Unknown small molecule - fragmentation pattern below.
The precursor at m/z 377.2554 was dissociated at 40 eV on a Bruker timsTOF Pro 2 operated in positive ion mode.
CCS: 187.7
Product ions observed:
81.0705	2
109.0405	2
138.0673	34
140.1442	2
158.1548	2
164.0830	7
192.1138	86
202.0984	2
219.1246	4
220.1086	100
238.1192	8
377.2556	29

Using [M+H]+, the arithmetic 377.2554 - 1.0073 gives 376.2481 Da for M.
10 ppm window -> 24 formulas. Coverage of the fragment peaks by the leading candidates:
C17H33FN4O4 -1.2 ppm, 100%
C20H32N4O3 +1.8 ppm, 100%
C18H37N2O4P -2.6 ppm, 100%
Equal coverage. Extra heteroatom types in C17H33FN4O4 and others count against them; C20H32N4O3 stands (+1.8 ppm, RDBE 7).
Sub-formulas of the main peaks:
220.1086 C11H14N3O2+, loss of C9H19NO
219.1246 C11H15N4O+, loss of C9H18O2
192.1138 C10H14N3O+, loss of C10H19NO2
164.0830 C8H10N3O+, loss of C12H23NO2
138.0673 C6H8N3O+, loss of C14H25NO2
Annotated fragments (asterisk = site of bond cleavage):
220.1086 *C(=O)C1CCN(c2nccc(OC)n2)CC1
219.1246 *CNC(=O)C1CCN(c2nccc(*)n2)CC1
192.1138 *C1CCN(c2nccc(OC)n2)CC1
The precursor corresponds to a C20H32N4O3 species with structure C(CO)C1(CNC(=O)C2CCN(c3nccc(OC)n3)CC2)CCCCC1.
